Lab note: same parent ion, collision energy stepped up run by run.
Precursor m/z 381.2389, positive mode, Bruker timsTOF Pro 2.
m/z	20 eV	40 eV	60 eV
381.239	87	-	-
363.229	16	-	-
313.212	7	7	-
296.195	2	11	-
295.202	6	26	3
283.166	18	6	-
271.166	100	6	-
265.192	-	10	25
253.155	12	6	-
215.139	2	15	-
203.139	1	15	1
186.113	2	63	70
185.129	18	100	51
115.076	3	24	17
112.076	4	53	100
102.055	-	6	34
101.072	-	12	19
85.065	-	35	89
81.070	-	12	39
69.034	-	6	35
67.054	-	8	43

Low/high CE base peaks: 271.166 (C13H23N2O4+) / 112.076 (C6H10NO+).
Adduct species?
[M+H]+
Label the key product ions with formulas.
363.229 C20H31N2O4+; 295.202 C16H27N2O3+; 283.166 C14H23N2O4+; 271.166 C13H23N2O4+; 265.192 C15H25N2O2+; 253.155 C13H21N2O3+; 215.139 C10H19N2O3+; 186.113 C9H16NO3+
Give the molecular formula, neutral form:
C20H32N2O5
Which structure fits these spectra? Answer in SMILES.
O=C(COCC1CCCO1)N1CCN(C(=O)C2CC2)C2(CCOCC2)CC1
